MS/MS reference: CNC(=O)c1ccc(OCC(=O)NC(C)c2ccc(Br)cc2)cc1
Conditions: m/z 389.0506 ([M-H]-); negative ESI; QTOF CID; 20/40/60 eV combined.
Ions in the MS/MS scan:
150.056(100) "C8H8NO2-"
93.035(45) "C6H5O-"
331.046(27) "C16H16BrN2O-"
389.050(23) "C18H18BrN2O3-"
238.970(4) "C10H8BrO2-"
78.919(3) "Br-"
329.028(3) "C16H14BrN2O-"
149.072(2) "C8H9N2O-"
175.086(2) "C10H11N2O-"
Collision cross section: 183.9
